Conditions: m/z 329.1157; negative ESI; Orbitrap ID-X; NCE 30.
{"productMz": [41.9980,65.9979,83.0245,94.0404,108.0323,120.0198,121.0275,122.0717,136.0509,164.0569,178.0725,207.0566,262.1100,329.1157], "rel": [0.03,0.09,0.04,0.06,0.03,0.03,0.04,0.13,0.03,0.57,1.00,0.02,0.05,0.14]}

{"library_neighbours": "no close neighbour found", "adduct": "[M-H]-", "formula": "C15H15FN6O2", "smiles": "CCn1nnc2c(=O)n(CC(=O)NCc3ccc(F)cc3)cnc21"}
